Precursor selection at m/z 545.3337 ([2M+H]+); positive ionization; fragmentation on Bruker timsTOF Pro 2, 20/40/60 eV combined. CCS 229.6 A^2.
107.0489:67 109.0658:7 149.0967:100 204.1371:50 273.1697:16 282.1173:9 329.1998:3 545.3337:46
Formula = C15H20N4O
Fragments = 273.1697 C15H21N4O+; 204.1371 C13H18NO+; 149.0967 C10H13O+; 109.0658 C7H9O+; 107.0489 C7H7O+
Rdbe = 8
Smiles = CC(C)Oc1ccccc1CN1CC(n2ccnn2)C1
